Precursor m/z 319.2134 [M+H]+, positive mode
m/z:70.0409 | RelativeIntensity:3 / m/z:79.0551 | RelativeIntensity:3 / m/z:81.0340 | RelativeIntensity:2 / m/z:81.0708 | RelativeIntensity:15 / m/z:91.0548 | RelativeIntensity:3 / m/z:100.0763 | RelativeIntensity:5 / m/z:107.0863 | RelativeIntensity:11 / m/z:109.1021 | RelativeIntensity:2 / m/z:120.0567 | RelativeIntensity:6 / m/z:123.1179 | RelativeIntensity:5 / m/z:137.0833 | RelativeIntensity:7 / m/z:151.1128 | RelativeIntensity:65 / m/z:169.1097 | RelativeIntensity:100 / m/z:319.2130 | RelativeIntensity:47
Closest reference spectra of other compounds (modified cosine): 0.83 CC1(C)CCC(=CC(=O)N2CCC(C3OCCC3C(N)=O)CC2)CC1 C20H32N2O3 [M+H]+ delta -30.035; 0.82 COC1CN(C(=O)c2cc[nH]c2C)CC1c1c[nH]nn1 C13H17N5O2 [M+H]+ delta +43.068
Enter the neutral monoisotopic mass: 318.2056
Candidate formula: C17H26N4O2
Which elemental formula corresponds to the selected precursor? C17H27N4O2+
Any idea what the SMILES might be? COC1CC(c2ncn[nH]2)N(C(=O)C=C2CCC(C)(C)CC2)C1
MS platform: Bruker timsTOF Pro 2
Collision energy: stepped 20/40/60 eV
Collision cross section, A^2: 182.4
